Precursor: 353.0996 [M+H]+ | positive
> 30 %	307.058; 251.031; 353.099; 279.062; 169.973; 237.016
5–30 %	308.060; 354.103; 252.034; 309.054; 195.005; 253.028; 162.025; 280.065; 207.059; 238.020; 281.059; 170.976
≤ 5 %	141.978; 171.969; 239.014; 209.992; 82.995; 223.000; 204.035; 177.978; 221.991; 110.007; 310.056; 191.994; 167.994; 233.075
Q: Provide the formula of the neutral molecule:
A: C16H20N2O3S2
Q: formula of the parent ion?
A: C16H21N2O3S2+
Q: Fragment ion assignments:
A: 307.058 C14H15N2O2S2+; 279.062 C13H15N2OS2+; 251.031 C11H11N2OS2+; 237.016 C10H9N2OS2+; 195.005 C8H7N2S2+
Q: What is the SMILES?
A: c1(CCC(C)C(=O)OCC)nc2sc3c(c2c(=O)[nH]1)CCCS3
Q: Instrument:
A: Bruker timsTOF Pro 2
Q: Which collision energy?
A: stepped 20/40/60 eV
Q: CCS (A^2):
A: 182.2
